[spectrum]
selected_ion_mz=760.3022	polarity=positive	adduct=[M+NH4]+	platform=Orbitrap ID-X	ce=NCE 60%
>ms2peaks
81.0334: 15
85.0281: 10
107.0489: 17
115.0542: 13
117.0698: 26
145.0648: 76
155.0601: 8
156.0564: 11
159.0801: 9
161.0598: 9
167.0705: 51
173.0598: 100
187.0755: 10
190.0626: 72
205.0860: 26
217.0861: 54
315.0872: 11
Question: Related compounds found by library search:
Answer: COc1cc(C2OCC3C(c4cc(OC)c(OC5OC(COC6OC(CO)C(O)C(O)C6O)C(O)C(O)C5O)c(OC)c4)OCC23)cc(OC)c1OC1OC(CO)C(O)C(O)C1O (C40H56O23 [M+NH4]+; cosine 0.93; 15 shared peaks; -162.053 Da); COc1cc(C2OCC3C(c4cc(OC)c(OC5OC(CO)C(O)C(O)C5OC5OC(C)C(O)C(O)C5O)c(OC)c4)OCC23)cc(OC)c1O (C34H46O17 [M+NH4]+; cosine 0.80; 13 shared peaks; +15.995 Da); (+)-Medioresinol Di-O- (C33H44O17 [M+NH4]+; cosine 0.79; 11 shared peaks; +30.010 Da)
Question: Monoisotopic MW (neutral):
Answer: 742.2684
Question: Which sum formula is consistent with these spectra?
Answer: C34H46O18
Question: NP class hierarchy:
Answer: Shikimates and Phenylpropanoids; Lignans; Furofuranoid lignans
Question: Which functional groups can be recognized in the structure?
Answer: alcohol; methoxy; glycoside; benzene ring
Question: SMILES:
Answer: COc1cc(C2OCC3C(c4cc(OC)c(OC5OC(CO)C(O)C(O)C5O)c(OC)c4)OCC23)cc(OC)c1OC1OC(CO)C(O)C(O)C1O
Question: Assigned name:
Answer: Liriodendrin
Question: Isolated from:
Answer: Eleutherococcus senticosus, Viscum album, among others
